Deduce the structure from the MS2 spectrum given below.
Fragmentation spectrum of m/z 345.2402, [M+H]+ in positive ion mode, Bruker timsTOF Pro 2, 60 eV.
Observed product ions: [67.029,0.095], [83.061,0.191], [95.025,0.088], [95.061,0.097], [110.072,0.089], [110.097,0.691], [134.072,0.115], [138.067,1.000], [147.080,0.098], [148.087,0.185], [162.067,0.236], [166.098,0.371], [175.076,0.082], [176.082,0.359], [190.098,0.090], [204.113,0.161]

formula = C18H28N6O
smiles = CCOc1cncc(N(C)CC2CCCN(C)C2c2cncn2C)n1
